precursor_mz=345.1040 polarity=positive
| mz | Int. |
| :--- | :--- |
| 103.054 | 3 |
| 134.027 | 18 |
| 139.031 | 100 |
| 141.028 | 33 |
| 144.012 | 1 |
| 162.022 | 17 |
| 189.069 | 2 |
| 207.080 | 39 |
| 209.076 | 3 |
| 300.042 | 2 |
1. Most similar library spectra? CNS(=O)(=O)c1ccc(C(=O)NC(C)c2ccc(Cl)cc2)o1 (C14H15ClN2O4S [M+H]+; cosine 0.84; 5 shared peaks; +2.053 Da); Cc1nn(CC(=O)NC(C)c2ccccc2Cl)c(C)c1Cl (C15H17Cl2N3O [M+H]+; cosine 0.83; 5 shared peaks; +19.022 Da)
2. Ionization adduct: [M+H]+
3. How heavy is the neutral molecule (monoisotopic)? 344.0961
4. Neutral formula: C15H21ClN2O3S
5. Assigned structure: O=C(CS(=O)C(C)c1ccccc1Cl)NC(C)C(=O)N(C)C
6. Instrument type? Bruker timsTOF Pro 2
7. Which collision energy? 20 eV
8. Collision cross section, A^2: 173.3
